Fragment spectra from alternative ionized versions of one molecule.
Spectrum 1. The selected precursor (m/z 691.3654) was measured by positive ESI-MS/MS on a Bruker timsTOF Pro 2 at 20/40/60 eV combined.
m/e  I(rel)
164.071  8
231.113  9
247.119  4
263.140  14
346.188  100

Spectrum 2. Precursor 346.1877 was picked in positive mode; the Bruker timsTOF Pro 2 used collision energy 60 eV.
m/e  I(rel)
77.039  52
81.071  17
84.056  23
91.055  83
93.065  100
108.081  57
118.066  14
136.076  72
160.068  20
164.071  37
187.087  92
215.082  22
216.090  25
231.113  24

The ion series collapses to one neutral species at 345.1791 from 691.3654 as [2M+H]+, 345.1804 from 346.1877 as [M+H]+.
What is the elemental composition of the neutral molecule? C17H23N5O3. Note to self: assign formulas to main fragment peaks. from the [M+H]+ precursor, 216.090 C10H10N5O+, 187.087 C11H11N2O+, 164.071 C9H10NO2+, 136.076 C8H10NO+, 108.081 C7H10N+. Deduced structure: COC1CC(c2nncn2C)N(C(=O)c2cc(O)nc(C(C)C)c2)C1.
